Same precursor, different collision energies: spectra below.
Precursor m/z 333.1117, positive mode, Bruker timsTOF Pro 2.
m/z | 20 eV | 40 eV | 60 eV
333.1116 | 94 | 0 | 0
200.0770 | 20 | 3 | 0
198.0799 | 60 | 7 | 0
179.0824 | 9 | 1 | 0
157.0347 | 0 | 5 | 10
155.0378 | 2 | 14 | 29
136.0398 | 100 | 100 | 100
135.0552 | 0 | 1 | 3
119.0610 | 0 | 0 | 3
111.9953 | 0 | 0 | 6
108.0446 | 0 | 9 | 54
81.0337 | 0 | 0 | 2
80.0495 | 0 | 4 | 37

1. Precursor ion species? [M+H]+
2. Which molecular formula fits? C16H17ClN4O2
3. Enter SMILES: Cc1ccc(C(=O)N2CCN(c3ccc(Cl)cn3)CC2)c(=O)[nH]1
